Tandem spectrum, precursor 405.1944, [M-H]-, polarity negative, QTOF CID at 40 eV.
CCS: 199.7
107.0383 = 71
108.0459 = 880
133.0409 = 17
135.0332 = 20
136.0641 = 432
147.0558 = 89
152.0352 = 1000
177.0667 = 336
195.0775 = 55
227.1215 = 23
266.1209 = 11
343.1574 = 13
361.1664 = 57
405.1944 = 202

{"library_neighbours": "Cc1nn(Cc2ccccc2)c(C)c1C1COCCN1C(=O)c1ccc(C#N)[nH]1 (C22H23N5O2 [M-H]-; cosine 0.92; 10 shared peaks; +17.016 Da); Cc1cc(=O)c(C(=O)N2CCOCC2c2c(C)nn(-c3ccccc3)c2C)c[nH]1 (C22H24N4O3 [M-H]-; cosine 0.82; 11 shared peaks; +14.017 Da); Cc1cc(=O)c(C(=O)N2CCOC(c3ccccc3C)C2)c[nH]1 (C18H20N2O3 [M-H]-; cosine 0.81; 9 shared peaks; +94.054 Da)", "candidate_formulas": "C23H26N4O3 (+2.9 ppm), C21H23FN8 (-3.2 ppm), C15H25F3N8O2 (-8.8 ppm); 99 CHNOPSFCl formulas within 10 ppm", "formula": "C23H26N4O3", "smiles": "O=c1cc(C)[nH]cc1C(=O)N1CCOCC1c1c(C)nn(Cc2ccccc2)c1C"}
